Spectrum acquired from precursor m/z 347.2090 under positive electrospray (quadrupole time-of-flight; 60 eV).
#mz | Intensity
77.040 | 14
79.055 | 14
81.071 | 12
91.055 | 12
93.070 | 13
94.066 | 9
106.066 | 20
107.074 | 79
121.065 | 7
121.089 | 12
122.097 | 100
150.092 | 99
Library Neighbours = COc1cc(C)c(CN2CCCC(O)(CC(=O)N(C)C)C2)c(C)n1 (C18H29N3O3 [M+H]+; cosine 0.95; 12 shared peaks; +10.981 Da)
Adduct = [M+H]+
Formula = C18H26N4O3
Fragments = 150.092 C9H12NO+; 122.097 C8H12N+; 121.089 C8H11N+; 107.074 C7H9N+; 106.066 C7H8N+; 91.055 C7H7+; 81.071 C6H9+; 79.055 C6H7+
Smiles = COc1cc(C)c(CN2CCCC(O)(Cc3nc(C)no3)C2)c(C)n1
